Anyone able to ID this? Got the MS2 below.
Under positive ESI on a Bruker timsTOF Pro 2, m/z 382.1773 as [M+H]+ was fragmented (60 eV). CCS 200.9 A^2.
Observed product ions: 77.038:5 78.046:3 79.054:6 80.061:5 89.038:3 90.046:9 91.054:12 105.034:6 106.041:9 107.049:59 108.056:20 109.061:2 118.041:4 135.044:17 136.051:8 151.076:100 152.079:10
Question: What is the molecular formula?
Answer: C21H23N3O4
Question: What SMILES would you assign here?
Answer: CCOc1ccc(-n2ccnc(NCc3ccc(OC)c(OC)c3)c2=O)cc1
